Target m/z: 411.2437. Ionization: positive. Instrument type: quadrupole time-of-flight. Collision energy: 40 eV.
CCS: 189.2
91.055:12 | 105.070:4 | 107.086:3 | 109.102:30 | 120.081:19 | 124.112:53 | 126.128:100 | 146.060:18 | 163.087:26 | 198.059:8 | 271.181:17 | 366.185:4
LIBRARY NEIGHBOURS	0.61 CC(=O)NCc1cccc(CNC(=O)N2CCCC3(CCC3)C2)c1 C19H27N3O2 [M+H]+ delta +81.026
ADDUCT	[M+H]+
FORMULA	C20H34N4O3S
DIAGNOSTIC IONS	91.055 = benzyl/tropylium
SMILES	CNS(=O)(=O)Cc1ccc(CNC(=O)NCC2(N(C)C)CCCCCC2)cc1
